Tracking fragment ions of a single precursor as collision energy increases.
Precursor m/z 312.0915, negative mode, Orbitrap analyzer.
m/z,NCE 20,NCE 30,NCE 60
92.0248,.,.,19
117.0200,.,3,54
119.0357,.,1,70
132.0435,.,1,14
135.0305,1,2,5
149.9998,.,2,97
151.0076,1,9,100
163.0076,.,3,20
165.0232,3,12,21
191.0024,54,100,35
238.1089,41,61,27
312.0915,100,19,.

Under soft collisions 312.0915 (C15H14N5OS-) leads; under hard collisions 151.0076 (C5H3N4S-) leads.
{"adduct": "[M-H]-", "formula": "C15H15N5OS", "smiles": "Cc1cccc(C)c1NC(=O)CSc1ncnc2nc[nH]c12"}
